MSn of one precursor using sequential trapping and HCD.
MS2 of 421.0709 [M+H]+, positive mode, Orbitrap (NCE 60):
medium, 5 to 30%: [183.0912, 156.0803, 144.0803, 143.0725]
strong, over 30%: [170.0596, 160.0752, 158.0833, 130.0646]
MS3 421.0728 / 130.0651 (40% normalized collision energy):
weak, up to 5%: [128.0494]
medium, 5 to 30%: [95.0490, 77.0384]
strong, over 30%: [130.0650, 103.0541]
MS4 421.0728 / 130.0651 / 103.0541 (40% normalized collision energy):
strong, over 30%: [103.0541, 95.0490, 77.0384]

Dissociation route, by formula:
C20H19Cl2N2O4+, minus C11H11Cl2NO4 gives C9H8N+, minus CHN gives C8H7+
Q: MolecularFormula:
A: C20H18Cl2N2O4
Q: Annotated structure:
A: COC(=O)C(Cc1c[nH]c2ccccc12)NC(=O)COc1ccc(Cl)cc1Cl
